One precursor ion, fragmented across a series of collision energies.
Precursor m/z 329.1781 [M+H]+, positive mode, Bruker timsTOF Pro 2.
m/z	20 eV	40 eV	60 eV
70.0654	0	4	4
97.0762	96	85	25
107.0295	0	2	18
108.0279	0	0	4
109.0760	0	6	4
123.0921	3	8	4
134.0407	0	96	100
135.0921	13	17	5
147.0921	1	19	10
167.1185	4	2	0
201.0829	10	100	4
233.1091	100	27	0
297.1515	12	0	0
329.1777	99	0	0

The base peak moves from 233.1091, C13H14FN2O+, at the lowest energy to 134.0407, C8H5FN+, at the highest.
Q: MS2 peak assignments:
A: 297.1515 C17H18FN4+; 233.1091 C13H14FN2O+; 201.0829 C12H10FN2+; 147.0921 C9H11N2+; 135.0921 C8H11N2+; 134.0407 C8H5FN+; 107.0295 C7H4F+; 97.0762 C5H9N2+
Q: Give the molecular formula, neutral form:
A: C18H21FN4O
Q: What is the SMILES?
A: C1(OC)CC(c2nc(C)c(C)[nH]2)N(Cc2ccc(C#N)c(F)c2)C1
Q: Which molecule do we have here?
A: 4-{[(2S,4R)-2-(4,5-dimethyl-1H-imidazol-2-yl)-4-methoxypyrrolidin-1-yl]methyl}-2-fluorobenzonitrile
